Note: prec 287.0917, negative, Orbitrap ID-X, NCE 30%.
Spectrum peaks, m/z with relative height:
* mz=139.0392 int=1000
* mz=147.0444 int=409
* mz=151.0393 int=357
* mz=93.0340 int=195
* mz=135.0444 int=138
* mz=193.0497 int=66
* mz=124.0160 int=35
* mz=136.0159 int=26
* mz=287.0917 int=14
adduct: [M-H]-
neutral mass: 288.0998
precursor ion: C16H15O5-
fragments: 151.0393 C8H7O3-; 147.0444 C9H7O2-; 139.0392 C7H7O3-; 135.0444 C8H7O2-; 93.0340 C6H5O-
formula: C16H16O5
rdbe: 9
class: Phenylpropanoids and polyketides / Linear 1,3-diarylpropanoids
np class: Shikimates and Phenylpropanoids > Flavonoids
groups: ketone, phenol, methoxy, benzene ring
smiles: COc1cc(O)cc(O)c1CCC(=O)c1ccc(O)cc1
name: Loureirin D
reported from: Dracaena cochinchinensis
